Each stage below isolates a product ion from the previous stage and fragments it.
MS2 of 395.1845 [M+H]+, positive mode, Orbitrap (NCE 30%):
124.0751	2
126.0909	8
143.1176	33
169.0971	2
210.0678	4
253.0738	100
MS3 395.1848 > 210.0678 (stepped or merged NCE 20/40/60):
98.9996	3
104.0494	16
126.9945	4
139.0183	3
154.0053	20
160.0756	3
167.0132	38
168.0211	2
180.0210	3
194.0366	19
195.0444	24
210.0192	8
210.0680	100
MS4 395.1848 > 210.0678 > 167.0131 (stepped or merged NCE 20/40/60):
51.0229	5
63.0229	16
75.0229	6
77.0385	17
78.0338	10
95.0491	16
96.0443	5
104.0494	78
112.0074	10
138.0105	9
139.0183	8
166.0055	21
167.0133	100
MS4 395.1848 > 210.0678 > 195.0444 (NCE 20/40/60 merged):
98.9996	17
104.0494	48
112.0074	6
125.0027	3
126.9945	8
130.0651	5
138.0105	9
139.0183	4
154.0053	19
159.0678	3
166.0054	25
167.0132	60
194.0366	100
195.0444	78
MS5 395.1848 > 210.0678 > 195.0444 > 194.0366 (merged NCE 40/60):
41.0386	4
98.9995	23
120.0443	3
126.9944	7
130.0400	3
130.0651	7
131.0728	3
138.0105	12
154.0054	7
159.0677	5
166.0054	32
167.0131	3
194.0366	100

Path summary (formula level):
C19H28ClN4O3+ -(C8H15N3O2)-> C11H13ClNO+ -(C3H7)-> C8H6ClNO+
C19H28ClN4O3+ -(C8H15N3O2)-> C11H13ClNO+ -(CH3)-> C10H10ClNO+ -(H)-> C10H9ClNO+
1. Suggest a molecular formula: C19H27ClN4O3
2. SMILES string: COc1ccc(Cl)cc1N1CCC(NC(=O)N2CCC(CC(N)=O)CC2)C1
3. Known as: 4-(carbamoylmethyl)-N-[1-(5-chloro-2-methoxyphenyl)pyrrolidin-3-yl]piperidine-1-carboxamide
